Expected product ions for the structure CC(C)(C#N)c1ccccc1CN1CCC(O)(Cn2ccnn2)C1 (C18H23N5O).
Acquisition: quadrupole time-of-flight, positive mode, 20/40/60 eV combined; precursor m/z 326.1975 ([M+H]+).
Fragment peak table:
{"mz": [91.0549,115.0550,116.0584,117.0622,131.0862,142.0664,143.0738,158.0972,160.1117,239.1547,241.1702,326.1982],
 "rel_int": [24,16,14,16,24,7,37,73,8,9,6,100]}
Collision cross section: 172.8
